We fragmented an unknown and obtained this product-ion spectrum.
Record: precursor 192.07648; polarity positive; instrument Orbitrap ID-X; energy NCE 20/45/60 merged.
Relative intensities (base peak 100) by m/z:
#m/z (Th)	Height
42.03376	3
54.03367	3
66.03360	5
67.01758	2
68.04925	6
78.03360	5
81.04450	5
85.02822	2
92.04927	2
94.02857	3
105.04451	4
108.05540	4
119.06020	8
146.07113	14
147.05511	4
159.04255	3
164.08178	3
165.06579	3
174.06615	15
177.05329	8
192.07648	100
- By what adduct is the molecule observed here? [M+H]+
- Molecular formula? C9H9N3O2
- Elucidated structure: Cc1cc2ncc(C(=O)O)c(C)n2n1
